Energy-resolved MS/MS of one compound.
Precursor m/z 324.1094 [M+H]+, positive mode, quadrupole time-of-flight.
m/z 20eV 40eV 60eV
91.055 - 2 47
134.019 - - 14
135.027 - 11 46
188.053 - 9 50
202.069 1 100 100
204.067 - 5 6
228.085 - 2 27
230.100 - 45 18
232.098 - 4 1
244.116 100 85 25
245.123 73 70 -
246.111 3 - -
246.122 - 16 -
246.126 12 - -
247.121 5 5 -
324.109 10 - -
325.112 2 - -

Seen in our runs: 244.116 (C15H18NS+) tops the low-energy scan, 202.069 (C12H12NS+) tops the high-energy scan.
{"fragments": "245.123 C15H19NS+, 244.116 C15H18NS+, 228.085 C14H14NS+, 202.069 C12H12NS+, 188.053 C11H10NS+, 91.055 C7H7+", "formula": "C16H21NO2S2", "smiles": "CC(C)c1ccc(-c2csc(C(C)(C)S(C)(=O)=O)n2)cc1"}
